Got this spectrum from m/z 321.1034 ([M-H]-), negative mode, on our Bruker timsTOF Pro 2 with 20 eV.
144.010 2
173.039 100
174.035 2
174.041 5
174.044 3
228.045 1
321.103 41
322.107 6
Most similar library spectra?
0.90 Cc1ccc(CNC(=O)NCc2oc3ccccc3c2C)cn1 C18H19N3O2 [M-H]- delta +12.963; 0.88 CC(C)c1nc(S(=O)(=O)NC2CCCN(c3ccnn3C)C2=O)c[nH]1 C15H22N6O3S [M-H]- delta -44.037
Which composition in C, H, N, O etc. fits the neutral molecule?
C14H18N4O3S
Peak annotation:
173.039 C6H9N2O2S-
What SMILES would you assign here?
CNS(=O)(=O)c1cc(C(=O)NCCc2cccnc2)n(C)c1
